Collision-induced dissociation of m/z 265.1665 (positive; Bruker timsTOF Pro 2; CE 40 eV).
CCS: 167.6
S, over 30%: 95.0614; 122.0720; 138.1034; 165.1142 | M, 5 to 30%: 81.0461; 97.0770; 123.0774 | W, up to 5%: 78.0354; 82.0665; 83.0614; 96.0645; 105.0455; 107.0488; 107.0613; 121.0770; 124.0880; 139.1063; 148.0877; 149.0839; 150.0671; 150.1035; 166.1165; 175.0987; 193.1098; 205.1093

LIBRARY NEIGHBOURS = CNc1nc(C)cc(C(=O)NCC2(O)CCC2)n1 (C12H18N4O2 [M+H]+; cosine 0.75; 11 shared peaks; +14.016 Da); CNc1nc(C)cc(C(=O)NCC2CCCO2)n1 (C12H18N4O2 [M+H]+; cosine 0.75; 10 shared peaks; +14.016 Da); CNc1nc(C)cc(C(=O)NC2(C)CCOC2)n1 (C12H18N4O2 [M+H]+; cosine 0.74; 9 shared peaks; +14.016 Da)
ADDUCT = [M+H]+
CANDIDATE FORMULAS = C13H20N4O2 (+2.3 ppm), C13H28OS2 (+4.0 ppm), C12H24O6 (+7.3 ppm); 7 CHNOPSFCl formulas within 10 ppm
FORMULA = C13H20N4O2
FRAGMENTS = 205.1093 C10H13N4O+, 165.1142 C8H13N4+, 149.0839 C7H9N4+, 148.0877 C8H10N3+, 124.0880 C6H10N3+, 122.0720 C6H8N3+, 95.0614 C5H7N2+, 82.0665 C5H8N+
RDBE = 6
GROUPS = amide; methoxy; pyrimidine
SMILES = CNc1nc(C)cc(C(=O)NC2CCC2COC)n1
NAME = N-[(1R,2S)-2-(methoxymethyl)cyclobutyl]-6-methyl-2-(methylamino)pyrimidine-4-carboxamide
